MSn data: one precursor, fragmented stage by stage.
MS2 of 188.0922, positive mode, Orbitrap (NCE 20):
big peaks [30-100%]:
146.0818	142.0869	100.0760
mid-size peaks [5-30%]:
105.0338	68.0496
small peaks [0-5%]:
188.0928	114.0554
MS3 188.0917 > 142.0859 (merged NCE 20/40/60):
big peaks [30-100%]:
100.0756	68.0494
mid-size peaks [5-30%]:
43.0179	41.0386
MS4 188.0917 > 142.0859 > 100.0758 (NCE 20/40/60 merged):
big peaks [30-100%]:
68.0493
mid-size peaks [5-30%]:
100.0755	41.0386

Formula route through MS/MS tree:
C8H14NO4+ -(CH2O2)-> C7H12NO2+ -(C2H2O)-> C5H10NO+
adduct	[M+H]+
formula	C8H13NO4
smiles	COC1CC(C(=O)O)N(C(C)=O)C1
